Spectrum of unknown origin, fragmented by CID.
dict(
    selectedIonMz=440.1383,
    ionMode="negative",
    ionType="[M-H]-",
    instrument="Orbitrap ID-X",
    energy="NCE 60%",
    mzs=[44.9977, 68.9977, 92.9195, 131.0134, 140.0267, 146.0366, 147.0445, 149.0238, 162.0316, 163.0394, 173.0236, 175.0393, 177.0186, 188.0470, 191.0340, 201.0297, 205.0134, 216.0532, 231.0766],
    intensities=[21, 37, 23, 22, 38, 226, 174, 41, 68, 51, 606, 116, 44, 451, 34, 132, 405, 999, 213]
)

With [M-H]- as the ion type, we get M = 440.1383 + 1.0073 = 441.1456.
Mass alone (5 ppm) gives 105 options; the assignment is C23H24ClN3O4, error +0.1 ppm, RDBE 13.
Assign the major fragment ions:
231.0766 C12H11N2O3-, loss of C11H12ClNO
140.0267 C7H7ClN-, loss of C16H16N2O4
Which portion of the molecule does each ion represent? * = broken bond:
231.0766 *n1nc(-c2ccc(OC)c(OC)c2)ccc1=O
140.0267 *Nc1cccc(Cl)c1C
The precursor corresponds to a C23H24ClN3O4 species with structure COc1ccc(-c2ccc(=O)n(CCCC(=O)Nc3cccc(Cl)c3C)n2)cc1OC.
